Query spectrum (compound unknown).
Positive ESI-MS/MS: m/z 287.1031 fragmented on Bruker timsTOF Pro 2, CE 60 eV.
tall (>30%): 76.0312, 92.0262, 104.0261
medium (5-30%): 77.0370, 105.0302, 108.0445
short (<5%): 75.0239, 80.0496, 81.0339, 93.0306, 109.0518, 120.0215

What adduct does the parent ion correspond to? [M+H]+. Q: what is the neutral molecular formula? C15H14N2O4. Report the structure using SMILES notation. c1cc([N+](=O)[O-])ccc1C(=O)Nc1ccc(OCC)cc1.
